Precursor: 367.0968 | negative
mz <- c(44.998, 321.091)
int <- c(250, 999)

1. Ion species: [M+HCOO]-
2. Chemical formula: C15H18N2O4S
3. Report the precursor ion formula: C16H19N2O6S-
4. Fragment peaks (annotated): 321.091 C15H17N2O4S-
5. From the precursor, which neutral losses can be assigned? CH2O2 (formic acid from the adduct) to 321.091
6. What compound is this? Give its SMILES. O=C(CN1C(=O)CCC1=O)NC1(c2cccs2)CCOCC1
7. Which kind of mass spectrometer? Orbitrap ID-X
8. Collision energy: NCE 20
